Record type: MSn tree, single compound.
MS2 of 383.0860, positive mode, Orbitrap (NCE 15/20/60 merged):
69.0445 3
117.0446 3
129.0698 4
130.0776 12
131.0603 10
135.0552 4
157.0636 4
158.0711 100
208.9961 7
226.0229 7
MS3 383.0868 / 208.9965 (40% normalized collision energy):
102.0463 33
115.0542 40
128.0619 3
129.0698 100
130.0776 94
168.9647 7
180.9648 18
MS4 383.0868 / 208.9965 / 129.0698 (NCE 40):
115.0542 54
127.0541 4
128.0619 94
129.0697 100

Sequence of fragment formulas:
C19H20BrN4+, minus C9H10N4 gives C10H10Br+, minus BrH gives C10H9+
Ionized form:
[M+H]+
So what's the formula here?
C19H19BrN4
What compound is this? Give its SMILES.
Brc1cccc(C2(CNC(c3cccnc3)c3ncc[nH]3)CC2)c1
